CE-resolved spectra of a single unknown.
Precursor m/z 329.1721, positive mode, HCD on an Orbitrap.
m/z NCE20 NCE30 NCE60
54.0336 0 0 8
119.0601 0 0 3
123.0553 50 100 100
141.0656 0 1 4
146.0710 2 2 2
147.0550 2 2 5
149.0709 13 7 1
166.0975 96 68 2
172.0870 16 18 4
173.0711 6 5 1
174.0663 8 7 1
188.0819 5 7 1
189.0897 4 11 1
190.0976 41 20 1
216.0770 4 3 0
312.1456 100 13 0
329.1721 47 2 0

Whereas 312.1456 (C16H18N5O2+) is the most intense fragment under gentle conditions, 123.0553 (C6H7N2O+) prevails under harsh ones.
{"adduct": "[M+H]+", "formula": "C16H20N6O2", "smiles": "C1CN(C(=O)c2cc(C)nn2C)CCN1c1ncccc1C(N)=O"}
